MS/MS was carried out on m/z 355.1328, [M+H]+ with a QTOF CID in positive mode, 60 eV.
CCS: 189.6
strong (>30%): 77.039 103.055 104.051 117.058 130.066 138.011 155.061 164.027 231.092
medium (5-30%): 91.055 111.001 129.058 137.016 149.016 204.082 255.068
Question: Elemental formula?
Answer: C19H19ClN4O
Question: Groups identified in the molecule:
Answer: urea, benzene ring, pyrazole, aryl chloride
Question: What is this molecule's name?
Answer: 1-{[3-(4-chlorophenyl)-1-phenyl-1H-pyrazol-4-yl]methyl}-1,3-dimethylurea
Question: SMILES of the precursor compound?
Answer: CNC(=O)N(C)Cc1cn(-c2ccccc2)nc1-c1ccc(Cl)cc1
